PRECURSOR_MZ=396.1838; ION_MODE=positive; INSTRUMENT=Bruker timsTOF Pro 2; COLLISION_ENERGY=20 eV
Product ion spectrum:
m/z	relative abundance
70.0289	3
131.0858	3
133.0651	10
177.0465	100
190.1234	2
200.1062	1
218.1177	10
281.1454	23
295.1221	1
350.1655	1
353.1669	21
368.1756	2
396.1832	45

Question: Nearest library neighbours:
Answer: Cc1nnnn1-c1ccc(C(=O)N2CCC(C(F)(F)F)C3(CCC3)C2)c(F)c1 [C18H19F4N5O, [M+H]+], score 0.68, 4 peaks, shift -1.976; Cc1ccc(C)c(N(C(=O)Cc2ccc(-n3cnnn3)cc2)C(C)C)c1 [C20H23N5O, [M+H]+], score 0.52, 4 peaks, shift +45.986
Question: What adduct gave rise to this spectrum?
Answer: [M+H]+
Question: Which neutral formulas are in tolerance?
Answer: C18H31F2NO2S2 (+0.2 ppm), C21H22FN5O2 (+1.9 ppm), C11H28F2N5O6P (+5.1 ppm); 85 CHNOPSFCl formulas within 10 ppm
Question: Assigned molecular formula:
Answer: C21H22FN5O2
Question: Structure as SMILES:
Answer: CCc1ccc(C2CN(C(=O)c3ccc(-n4nnnc4C)cc3F)CCO2)cc1
